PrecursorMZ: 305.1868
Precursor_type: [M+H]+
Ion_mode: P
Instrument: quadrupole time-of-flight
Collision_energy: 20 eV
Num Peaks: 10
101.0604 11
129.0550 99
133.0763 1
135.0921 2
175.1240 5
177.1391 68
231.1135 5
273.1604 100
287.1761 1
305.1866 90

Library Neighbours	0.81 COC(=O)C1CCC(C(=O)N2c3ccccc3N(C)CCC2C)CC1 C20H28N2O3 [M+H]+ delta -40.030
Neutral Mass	304.1787
Formula	C17H24N2O3
Smiles	COC(=O)CC(C)C(=O)N1c2ccccc2N(C)CCC1C
